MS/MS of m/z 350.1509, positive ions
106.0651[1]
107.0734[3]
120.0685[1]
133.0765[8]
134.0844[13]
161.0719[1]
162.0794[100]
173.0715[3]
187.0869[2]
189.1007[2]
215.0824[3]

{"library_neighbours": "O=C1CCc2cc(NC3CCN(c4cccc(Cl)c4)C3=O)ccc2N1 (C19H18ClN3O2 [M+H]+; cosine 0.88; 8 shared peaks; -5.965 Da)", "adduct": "[M+H]+", "neutral_mass": "349.1426", "candidate_formulas": "C20H19N3O3 (+2.8 ppm), C15H25FNO5P (-5.2 ppm), C15H19F4N3O2 (+6.5 ppm); 64 CHNOPSFCl formulas within 10 ppm", "formula": "C20H19N3O3", "precursor_ion": "C20H20N3O3+", "fragments": "162.0794 C9H10N2O+; 134.0844 C8H10N2+; 133.0765 C8H9N2+", "smiles": "Cc1ccc(N2C(=O)CC(Nc3ccc4c(c3)CCC(=O)N4)C2=O)cc1", "instrument": "Bruker timsTOF Pro 2", "collision_energy": "40 eV", "ccs": "194.1"}
